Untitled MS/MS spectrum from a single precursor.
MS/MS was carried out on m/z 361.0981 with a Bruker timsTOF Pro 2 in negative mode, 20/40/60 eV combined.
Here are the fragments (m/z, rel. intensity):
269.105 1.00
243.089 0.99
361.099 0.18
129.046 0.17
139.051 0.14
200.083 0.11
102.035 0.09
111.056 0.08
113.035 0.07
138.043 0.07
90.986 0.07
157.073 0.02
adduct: [M-H]-
formula: C16H18N4O4S
smiles: CC(NC(=O)c1cnc2ccccc2n1)C(=O)N1CCS(=O)(=O)CC1
